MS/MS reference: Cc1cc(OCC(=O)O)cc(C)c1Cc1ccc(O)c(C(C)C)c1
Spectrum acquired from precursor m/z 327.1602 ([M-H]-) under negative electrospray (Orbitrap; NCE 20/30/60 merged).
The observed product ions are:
121.065 : 22 "C8H9O-", 133.066 : 68 "C9H9O-", 135.081 : 448 "C9H11O-", 269.154 : 999 "C18H21O2-", 283.169 : 82 "C19H23O2-", 327.159 : 312 "C20H23O4-"
